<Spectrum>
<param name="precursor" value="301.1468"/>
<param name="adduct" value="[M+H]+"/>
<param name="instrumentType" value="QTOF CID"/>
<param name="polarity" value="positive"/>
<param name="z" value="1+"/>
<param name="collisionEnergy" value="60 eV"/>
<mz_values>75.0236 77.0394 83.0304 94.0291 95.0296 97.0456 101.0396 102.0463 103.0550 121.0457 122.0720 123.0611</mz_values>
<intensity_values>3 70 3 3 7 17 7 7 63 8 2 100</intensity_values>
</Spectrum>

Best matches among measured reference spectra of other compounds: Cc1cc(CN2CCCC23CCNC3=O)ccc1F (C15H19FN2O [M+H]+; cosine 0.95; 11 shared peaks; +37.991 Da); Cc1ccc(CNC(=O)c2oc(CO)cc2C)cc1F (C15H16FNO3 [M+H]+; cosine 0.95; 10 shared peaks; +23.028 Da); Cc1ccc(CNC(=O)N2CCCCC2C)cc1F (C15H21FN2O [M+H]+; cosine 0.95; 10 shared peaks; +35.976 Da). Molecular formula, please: C16H17FN4O. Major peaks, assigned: 123.0611 C8H8F+; 121.0457 C8H6F+; 97.0456 C6H6F+. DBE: 10. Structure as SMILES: Cc1ccc(F)cc1CNCCc1nnc(-c2ccco2)[nH]1.
